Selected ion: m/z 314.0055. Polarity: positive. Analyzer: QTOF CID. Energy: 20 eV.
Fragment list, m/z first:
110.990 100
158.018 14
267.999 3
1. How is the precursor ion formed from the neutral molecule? [M+H]+
2. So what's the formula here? C13H9ClFNO3S
3. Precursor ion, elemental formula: C13H10ClFNO3S+
4. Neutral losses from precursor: CH2O2 (formic acid (or H2O + CO)) to 267.999
5. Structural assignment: O=C(NC(C(=O)O)c1ccc(Cl)c(F)c1)c1cccs1
6. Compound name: 2-(4-chloro-3-fluorophenyl)-2-[(thiophen-2-yl)formamido]acetic acid
